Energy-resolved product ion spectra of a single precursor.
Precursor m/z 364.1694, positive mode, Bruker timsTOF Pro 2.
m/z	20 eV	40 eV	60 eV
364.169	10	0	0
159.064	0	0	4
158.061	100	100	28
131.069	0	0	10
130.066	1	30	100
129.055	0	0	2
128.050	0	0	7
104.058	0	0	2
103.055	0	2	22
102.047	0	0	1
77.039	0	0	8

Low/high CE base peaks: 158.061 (C10H8NO+) / 130.066 (C9H8N+).
1. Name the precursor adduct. [M+H]+
2. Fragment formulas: 158.061 C10H8NO+; 130.066 C9H8N+
3. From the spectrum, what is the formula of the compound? C18H25N3O3S
4. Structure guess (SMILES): CCS(=O)(=O)N(C)C1CCN(C(=O)c2cccc3c2ccn3C)CC1
